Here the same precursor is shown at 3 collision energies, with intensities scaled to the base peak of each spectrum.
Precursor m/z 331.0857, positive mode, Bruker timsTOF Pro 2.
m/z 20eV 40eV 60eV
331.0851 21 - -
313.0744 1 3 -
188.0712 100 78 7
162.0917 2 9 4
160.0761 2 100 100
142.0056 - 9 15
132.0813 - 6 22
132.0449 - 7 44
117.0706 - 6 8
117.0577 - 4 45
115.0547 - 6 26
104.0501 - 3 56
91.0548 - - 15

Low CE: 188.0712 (C11H10NO2+) most intense. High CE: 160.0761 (C10H10NO+) most intense.
1. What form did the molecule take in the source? [M+H]+
2. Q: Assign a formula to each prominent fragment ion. 188.0712 C11H10NO2+; 160.0761 C10H10NO+; 142.0056 C6H5ClNO+; 132.0813 C9H10N+; 132.0449 C8H6NO+; 117.0577 C8H7N+; 115.0547 C9H7+; 104.0501 C7H6N+
3. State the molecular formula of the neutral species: C17H15ClN2O3
4. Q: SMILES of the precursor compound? C(=O)(Nc1ccc(O)c(Cl)c1)c1cccc(N2CCCC2=O)c1
5. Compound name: N-(3-chloro-4-hydroxyphenyl)-3-(2-oxopyrrolidin-1-yl)benzamide
